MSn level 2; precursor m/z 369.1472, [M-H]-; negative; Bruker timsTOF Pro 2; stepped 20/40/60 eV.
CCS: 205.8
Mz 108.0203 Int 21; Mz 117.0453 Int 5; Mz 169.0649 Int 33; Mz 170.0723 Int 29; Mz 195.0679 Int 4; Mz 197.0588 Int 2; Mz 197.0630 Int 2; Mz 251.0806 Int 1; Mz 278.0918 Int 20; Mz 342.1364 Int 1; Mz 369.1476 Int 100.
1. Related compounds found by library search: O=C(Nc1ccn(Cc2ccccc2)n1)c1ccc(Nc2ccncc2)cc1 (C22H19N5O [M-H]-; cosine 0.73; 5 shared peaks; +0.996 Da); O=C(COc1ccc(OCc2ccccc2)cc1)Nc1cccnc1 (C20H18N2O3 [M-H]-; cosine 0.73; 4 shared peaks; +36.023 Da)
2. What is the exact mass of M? 370.1542
3. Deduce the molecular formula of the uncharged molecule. C21H18N6O
4. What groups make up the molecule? amide; aniline nitrogen; benzene ring; pyrazole; pyrimidine
5. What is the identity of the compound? N-(1-benzyl-1H-pyrazol-4-yl)-4-[(pyrimidin-2-yl)amino]benzamide
6. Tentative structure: O=C(Nc1cnn(Cc2ccccc2)c1)c1ccc(Nc2ncccn2)cc1
